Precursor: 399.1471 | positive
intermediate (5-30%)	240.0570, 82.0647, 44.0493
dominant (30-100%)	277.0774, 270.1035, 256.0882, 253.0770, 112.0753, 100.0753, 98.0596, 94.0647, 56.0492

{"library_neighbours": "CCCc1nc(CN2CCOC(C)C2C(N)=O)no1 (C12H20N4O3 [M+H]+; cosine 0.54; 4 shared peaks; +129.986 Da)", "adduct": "[M+H]+", "formula": "C20H19FN4O4", "fragments": "277.0774 C17H10FN2O+, 112.0753 C6H10NO+, 100.0753 C5H10NO+", "rdbe": "13", "class": "Organoheterocyclic compounds > Quinolines and derivatives > Quinoline carboxylic acids", "groups": "carboxylic acid; secondary amine; aniline nitrogen; nitrile; benzene ring; pyridine; morpholine", "smiles": "N#Cc1c(N2CC3NCCOC3C2)c(F)cc2c(=O)c(C(=O)O)cn(C3CC3)c12", "name": "Finafloxacin", "instrument": "Orbitrap ID-X", "collision_energy": "NCE 45"}
